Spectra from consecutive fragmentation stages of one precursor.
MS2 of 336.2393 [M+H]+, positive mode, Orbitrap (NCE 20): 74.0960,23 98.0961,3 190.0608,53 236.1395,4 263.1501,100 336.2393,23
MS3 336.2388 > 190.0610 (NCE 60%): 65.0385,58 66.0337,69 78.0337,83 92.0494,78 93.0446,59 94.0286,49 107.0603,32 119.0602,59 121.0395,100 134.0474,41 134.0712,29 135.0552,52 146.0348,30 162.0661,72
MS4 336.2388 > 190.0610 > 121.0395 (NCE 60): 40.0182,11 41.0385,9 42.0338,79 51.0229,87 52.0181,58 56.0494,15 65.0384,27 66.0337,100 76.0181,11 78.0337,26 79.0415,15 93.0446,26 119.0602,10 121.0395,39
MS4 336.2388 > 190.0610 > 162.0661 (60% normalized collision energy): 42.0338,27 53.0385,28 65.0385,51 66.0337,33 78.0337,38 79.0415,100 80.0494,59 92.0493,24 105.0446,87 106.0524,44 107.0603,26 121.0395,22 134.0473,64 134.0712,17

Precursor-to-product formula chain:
C17H30N5O2+ -(C8H22N2)-> C9H8N3O2+ -(CO)-> C8H8N3O+
FORMULA: C17H29N5O2
SMILES: CCN(CC)C(=O)Nc1cc(NC(=O)N(CC)CC)c(C)nc1C
